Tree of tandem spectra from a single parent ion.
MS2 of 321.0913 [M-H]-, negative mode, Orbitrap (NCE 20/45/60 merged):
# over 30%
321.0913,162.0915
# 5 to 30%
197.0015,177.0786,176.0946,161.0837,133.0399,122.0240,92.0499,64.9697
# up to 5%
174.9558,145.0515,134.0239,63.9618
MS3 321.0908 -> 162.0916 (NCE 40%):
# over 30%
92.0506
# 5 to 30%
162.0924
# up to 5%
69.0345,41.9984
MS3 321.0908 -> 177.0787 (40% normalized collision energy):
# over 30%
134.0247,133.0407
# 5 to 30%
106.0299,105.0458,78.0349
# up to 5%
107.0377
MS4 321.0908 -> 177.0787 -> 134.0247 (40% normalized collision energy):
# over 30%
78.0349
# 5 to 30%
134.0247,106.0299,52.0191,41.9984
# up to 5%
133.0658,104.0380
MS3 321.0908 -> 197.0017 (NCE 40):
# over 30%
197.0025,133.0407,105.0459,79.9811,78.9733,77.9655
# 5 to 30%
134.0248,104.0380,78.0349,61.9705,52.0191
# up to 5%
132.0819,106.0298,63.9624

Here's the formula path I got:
C15H17N2O4S- -(C5H5NO3S)-> C10H12NO-
C15H17N2O4S- -(C8H12O)-> C7H5N2O3S-
Formula: C15H18N2O4S
Smiles: CCCC(=O)Nc1ccc(S(=O)(=O)NCc2ccco2)cc1
